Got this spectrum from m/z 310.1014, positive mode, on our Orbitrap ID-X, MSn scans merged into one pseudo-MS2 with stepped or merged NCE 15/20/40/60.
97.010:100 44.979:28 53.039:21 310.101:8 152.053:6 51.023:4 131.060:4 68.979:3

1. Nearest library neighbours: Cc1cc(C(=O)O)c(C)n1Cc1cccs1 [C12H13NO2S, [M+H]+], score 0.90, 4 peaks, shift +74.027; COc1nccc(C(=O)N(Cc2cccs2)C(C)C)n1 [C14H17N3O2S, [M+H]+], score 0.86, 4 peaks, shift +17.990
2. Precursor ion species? [M+H]+
3. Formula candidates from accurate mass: C17H15N3OS (+1.7 ppm), C14H16FN3O2S (-1.9 ppm), C7H19ClF2N5O2P (+2.7 ppm), C6H15ClF3N7O2 (+4.3 ppm); 25 CHNOPSFCl formulas within 5 ppm
4. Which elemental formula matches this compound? C17H15N3OS
5. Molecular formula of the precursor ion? C17H16N3OS+
6. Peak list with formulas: 152.053 C8H10NS+; 131.060 C8H7N2+; 97.010 C5H5S+; 53.039 C4H5+; 51.023 C4H3+
7. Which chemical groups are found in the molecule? amide, benzene ring, thiophene
8. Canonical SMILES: O=C(c1cnc2ccccc2n1)N(Cc1ccsc1)C1CC1
